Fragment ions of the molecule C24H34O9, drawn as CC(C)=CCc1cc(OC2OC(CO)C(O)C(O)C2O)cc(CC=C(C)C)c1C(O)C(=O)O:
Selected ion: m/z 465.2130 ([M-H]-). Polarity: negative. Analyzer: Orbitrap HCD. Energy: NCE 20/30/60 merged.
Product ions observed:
{"mz_array": [59.0136, 285.1485, 71.0137, 89.0243, 101.0244, 259.1692, 119.0349, 113.0244, 465.2117, 85.0293, 303.1589, 72.9929, 241.1591, 95.0137, 55.0186, 57.0342], "intensity_array": [100, 51, 43, 42, 42, 27, 21, 20, 16, 8, 7, 7, 6, 4, 3, 2], "annotation": ["C2H3O2-", "C18H21O3-", "C3H3O2-", "C3H5O3-", "C4H5O3-", "C17H23O2-", "C4H7O4-", "C5H5O3-", "C24H33O9-", "C4H5O2-", "C18H23O4-", "C2HO3-", "C17H21O-", "C5H3O2-", "C3H3O-", "C3H5O-"]}
